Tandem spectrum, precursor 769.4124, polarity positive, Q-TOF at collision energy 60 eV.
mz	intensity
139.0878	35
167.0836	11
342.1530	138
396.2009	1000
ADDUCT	[2M+Na]+
FORMULA	C19H27N5O3
SMILES	O=C(CN1CCN(C2CC2)C1=O)N1CCC(c2nc(C3CCC3)no2)CC1
